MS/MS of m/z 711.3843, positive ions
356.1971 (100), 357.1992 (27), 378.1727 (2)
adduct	[2M+H]+
formula	C20H25N3O3
rdbe	10
groups	carboxylic acid; amide; benzene ring; pyrazole
smiles	Cn1cc(C(=O)Nc2ccc(CCC(=O)O)cc2)c(C2CCCCC2)n1
name	3-[4-(3-cyclohexyl-1-methyl-1H-pyrazole-4-amido)phenyl]propanoic acid
instrument	Bruker timsTOF Pro 2
collision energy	40 eV
ccs	268.1
